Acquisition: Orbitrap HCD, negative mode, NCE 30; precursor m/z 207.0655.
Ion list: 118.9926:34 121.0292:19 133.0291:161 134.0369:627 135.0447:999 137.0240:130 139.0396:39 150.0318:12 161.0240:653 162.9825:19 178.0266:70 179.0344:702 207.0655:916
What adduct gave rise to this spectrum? [M-H]-
Monoisotopic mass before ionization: 208.0736
Which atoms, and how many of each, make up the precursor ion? C11H11O4-
Product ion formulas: 179.0344 C9H7O4-; 178.0266 C9H6O4-; 161.0240 C9H5O3-; 135.0447 C8H7O2-; 134.0369 C8H6O2-; 133.0291 C8H5O2-
m/z 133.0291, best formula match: C8H5O2-
Can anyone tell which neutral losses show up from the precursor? C2H4 (ethylene) to 179.0344, C2H6O (ethanol) to 161.0240
What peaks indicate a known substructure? 179.0344 = caffeate
Which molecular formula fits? C11H12O4
In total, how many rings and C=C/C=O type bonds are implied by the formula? 6
Which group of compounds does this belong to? Hydroxycinnamic acids and derivatives
Biosynthetic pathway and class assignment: Shikimates and Phenylpropanoids; Phenylpropanoids (C6-C3); Cinnamic acids and derivatives
Structural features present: ester, phenol, benzene ring
Top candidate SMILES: c1(O)ccc(C=CC(=O)OCC)cc1O
What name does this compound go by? Ethyl caffeate
